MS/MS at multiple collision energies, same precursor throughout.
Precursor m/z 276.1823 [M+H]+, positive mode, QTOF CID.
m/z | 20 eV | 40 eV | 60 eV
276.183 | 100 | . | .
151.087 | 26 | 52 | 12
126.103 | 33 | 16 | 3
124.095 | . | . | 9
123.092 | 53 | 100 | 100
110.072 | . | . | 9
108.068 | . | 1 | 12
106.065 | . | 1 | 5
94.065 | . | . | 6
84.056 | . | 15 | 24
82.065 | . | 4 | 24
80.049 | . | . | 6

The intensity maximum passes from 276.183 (C14H22N5O+) at low energy to 123.092 (C7H11N2+) at high energy.
Fragments: 151.087 C8H11N2O+, 126.103 C6H12N3+, 123.092 C7H11N2+, 108.068 C6H8N2+, 84.056 C3H6N3+
Formula: C14H21N5O
Smiles: Cc1nn(C)c(C)c1CC(=O)Nc1cc(C(C)C)n[nH]1
